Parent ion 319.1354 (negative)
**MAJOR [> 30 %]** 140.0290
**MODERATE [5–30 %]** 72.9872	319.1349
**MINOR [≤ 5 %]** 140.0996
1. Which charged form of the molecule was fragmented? [M-H]-
2. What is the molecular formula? C14H20N6OS
3. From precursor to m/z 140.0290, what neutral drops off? C9H13N3O
4. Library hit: 3-(5-cyclopropyl-1,3,4-thiadiazol-2-yl)-1-[1-(1-ethyl-1H-pyrazol-4-yl)propyl]urea
5. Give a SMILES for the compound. CCC(NC(=O)Nc1nnc(C2CC2)s1)c1cnn(CC)c1
6. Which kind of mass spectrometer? Bruker timsTOF Pro 2
7. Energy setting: stepped 20/40/60 eV
8. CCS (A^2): 184.5
